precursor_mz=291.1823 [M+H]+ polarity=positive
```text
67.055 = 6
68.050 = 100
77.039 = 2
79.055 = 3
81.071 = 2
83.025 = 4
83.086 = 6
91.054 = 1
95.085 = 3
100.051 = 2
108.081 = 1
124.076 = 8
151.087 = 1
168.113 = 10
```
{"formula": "C15H22N4O2", "rdbe": "7", "smiles": "CCc1onc(C)c1CNc1nnc(CC2CCCC2)o1", "name": "5-(cyclopentylmethyl)-N-[(5-ethyl-3-methyl-1,2-oxazol-4-yl)methyl]-1,3,4-oxadiazol-2-amine", "instrument": "Bruker timsTOF Pro 2", "collision_energy": "60 eV", "ccs": "175.7"}
